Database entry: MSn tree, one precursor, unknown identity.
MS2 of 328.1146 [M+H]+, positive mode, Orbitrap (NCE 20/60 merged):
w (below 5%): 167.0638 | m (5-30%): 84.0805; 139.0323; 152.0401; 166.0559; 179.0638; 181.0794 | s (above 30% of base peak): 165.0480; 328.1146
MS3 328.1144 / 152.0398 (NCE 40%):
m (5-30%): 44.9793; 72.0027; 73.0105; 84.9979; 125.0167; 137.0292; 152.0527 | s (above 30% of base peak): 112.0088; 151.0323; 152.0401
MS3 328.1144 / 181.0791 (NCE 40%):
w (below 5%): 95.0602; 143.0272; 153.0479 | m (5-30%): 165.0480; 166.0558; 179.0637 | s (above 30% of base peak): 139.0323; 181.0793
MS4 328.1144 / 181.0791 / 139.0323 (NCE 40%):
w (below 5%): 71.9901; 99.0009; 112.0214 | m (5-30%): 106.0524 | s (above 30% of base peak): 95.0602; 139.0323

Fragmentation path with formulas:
C14H22N3O2S2+, minus C5H9NO2S gives C9H13N2S+, minus C3H6 gives C6H7N2S+
Give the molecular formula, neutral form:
C14H21N3O2S2
Identify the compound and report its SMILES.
C(C)(C)c1nc2sc(C)cn2c1S(=O)(=O)N1CCCCC1
Which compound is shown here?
1-{[2-METHYL-6-(PROPAN-2-YL)IMIDAZO[2,1-B][1,3]THIAZOL-5-YL]SULFONYL}PIPERIDINE
